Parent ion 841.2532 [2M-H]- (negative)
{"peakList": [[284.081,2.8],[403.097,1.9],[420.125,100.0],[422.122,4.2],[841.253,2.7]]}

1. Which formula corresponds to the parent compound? C19H23N3O6S
2. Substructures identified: amide; phenol; sulfonamide; benzene ring
3. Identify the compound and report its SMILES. CCN(CC)S(=O)(=O)c1ccc(O)c(NC(=O)c2cccc(OCC(N)=O)c2)c1
4. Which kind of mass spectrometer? Bruker timsTOF Pro 2
5. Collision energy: 20/40/60 eV combined
6. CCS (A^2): 279.6
